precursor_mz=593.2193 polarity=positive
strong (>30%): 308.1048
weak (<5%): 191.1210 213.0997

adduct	[2M+Na]+
formula	C12H19N3O3S
smiles	CNS(=O)(=O)C1CCN(Cc2cc(OC)ccn2)C1
instrument	Bruker timsTOF Pro 2
collision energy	20/40/60 eV combined
ccs	228.1
